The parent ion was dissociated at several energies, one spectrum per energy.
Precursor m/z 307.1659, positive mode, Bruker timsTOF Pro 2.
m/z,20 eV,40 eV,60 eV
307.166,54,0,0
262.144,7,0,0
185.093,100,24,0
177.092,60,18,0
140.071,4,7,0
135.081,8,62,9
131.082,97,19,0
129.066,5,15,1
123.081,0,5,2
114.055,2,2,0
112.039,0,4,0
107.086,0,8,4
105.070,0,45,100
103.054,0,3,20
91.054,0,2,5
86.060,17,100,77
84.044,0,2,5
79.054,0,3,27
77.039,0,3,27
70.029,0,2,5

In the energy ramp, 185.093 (C8H13N2O3+) starts as the base peak and 105.070 (C8H9+) ends as it.
ADDUCT: [M+H]+
FRAGMENTS: 185.093 C8H13N2O3+; 177.092 C11H13O2+; 135.081 C9H11O+; 131.082 C5H11N2O2+; 129.066 C5H9N2O2+; 105.070 C8H9+; 103.054 C8H7+; 86.060 C4H8NO+
FORMULA: C16H22N2O4
SMILES: Cc1cccc(OCCC(=O)N2CCOC(C(N)=O)C2)c1C
